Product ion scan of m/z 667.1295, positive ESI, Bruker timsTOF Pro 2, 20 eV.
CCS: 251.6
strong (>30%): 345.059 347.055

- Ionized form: [2M+Na]+
- What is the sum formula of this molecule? C13H14ClF3N2O2
- Any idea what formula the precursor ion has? C26H28Cl2F6N4NaO4+
